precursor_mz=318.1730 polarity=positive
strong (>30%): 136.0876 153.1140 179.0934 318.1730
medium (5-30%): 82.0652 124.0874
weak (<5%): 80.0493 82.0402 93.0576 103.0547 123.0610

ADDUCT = [M+H]+
NEUTRAL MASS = 317.1652
FORMULA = C16H20FN5O
GROUPS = urea; benzene ring; aryl fluoride
SMILES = O=C(NCCc1cccc(F)c1)NCc1nnc2n1CCCC2
NAME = 1-[2-(3-fluorophenyl)ethyl]-3-({5H,6H,7H,8H-[1,2,4]triazolo[4,3-a]pyridin-3-yl}methyl)urea
INSTRUMENT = Bruker timsTOF Pro 2
COLLISION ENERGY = stepped 20/40/60 eV
CCS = 168.0
